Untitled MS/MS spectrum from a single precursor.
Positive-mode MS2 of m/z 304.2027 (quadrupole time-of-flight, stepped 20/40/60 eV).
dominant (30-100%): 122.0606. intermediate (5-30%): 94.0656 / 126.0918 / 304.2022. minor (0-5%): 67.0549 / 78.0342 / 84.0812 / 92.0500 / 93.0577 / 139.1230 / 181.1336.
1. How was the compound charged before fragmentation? [M+H]+
2. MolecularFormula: C17H25N3O2
3. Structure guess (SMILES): COc1ccc(CN2CCCC2CN(C(C)=O)C2CC2)cn1
